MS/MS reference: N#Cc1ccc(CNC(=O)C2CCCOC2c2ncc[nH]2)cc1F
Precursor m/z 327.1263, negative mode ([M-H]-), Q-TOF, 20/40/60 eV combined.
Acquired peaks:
>30%	133.074 151.087 [C8H11N2O-] 327.123 [C17H16FN4O2-]
5-30%	121.076 [C7H9N2-]
Ion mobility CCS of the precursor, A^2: 197.1
